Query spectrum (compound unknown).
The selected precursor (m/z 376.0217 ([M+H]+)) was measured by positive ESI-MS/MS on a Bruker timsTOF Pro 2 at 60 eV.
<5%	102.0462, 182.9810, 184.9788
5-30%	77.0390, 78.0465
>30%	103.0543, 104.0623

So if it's [M+H]+, the molecule itself is 376.0217 - 1.0073 = 375.0144 Da.
The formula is C14H18BrNO4S (+1.2 ppm, RDBE 6).
Diagnostic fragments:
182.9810 C8H8Br+, loss of C6H11NO4S
104.0623 C8H8+, loss of C6H11BrNO4S
103.0543 C8H7+, loss of C6H12BrNO4S
78.0465 C6H6+, loss of C8H13BrNO4S
77.0390 C6H5+, loss of C8H14BrNO4S; phenyl
Assigned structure O=C(O)C1CCN(S(=O)(=O)CCc2ccccc2Br)CC1; molecular formula C14H18BrNO4S.
